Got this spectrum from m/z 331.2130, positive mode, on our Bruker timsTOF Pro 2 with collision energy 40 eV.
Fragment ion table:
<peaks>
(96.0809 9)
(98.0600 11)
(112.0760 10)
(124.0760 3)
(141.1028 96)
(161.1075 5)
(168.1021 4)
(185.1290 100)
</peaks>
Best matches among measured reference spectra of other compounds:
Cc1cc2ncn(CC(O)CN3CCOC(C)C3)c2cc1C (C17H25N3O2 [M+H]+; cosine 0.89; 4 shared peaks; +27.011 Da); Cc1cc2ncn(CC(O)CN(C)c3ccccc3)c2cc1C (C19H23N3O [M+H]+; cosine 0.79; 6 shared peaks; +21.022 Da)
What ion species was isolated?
[M+H]+
Top-ranked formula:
C18H26N4O2
Double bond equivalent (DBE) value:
8
What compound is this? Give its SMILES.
Cc1cc2ncn(CC(O)CN3CCC(C(N)=O)CC3)c2cc1C
What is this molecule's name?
1-[3-(5,6-dimethyl-1H-1,3-benzodiazol-1-yl)-2-hydroxypropyl]piperidine-4-carboxamide
